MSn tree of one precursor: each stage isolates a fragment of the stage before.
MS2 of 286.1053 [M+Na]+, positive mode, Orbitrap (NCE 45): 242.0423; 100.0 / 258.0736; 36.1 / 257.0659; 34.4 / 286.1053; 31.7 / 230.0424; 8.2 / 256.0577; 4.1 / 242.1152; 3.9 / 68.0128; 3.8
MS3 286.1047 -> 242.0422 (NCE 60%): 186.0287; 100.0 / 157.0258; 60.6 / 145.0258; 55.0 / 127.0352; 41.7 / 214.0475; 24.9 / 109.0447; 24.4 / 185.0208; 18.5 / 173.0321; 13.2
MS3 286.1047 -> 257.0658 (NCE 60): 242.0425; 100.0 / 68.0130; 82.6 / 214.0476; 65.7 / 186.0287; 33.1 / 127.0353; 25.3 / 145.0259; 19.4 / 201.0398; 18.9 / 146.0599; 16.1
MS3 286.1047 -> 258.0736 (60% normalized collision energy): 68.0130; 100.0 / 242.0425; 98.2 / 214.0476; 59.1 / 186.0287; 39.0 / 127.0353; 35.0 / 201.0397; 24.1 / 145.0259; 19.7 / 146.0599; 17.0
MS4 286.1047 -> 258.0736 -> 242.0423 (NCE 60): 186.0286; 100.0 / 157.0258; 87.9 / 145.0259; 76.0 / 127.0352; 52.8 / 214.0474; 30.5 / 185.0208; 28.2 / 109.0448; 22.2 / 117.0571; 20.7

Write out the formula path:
C14H17NNaO4+ -(C3H8)-> C11H9NNaO4+
C14H17NNaO4+ -(C2H5)-> C12H12NNaO4+
C14H17NNaO4+ -(C2H4)-> C12H13NNaO4+ -(CH4)-> C11H9NNaO4+
FORMULA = C14H17NO4
SMILES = c1ccc2c(c1)CN(C(=O)OC(C)(C)C)C2C(=O)O
